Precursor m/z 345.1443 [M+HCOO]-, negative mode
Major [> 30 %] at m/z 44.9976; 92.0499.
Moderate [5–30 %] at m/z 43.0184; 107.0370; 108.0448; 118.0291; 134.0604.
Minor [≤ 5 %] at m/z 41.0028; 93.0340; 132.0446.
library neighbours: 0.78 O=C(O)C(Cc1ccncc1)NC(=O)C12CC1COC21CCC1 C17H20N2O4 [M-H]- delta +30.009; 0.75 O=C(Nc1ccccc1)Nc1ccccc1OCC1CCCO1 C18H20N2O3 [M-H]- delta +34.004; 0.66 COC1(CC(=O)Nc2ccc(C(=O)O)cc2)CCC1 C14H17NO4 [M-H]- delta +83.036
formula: C17H20N2O3
fragments: 134.0604 C8H8NO-, 108.0448 C6H6NO-, 92.0499 C6H6N-
smiles: CCOCCOc1ccccc1NC(=O)Nc1ccccc1
instrument: Orbitrap ID-X
collision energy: 60% (normalized)
